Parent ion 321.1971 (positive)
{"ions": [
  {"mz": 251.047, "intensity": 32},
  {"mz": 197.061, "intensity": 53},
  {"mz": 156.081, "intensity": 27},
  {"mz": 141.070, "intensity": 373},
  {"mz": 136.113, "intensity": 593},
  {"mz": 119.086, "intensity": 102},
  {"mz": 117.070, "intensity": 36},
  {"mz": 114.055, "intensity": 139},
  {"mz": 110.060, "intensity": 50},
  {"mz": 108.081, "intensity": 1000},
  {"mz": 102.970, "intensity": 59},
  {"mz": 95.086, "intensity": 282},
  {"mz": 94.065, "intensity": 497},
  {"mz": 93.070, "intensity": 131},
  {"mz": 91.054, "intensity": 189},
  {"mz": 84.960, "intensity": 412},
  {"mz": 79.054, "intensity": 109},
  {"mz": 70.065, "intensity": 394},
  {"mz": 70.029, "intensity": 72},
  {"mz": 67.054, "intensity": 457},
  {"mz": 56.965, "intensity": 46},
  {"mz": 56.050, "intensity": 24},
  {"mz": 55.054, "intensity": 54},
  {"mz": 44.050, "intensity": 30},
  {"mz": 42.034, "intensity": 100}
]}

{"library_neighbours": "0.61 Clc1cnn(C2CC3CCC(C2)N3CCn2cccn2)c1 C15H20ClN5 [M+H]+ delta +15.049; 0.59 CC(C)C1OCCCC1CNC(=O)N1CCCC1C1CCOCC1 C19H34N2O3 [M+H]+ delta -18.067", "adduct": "[M+H]+", "neutral_mass": "320.1889", "formula": "C21H24N2O", "diagnostic_ions": "91.054 = benzyl/tropylium", "smiles": "CC(=NNC(=O)Cc1cccc2ccccc12)C1CC2CCC1C2", "name": "N'-(1-bicyclo[2.2.1]hept-2-ylethylidene)-2-(1-naphthyl)acetohydrazide", "instrument": "Orbitrap ID-X", "collision_energy": "NCE 60"}
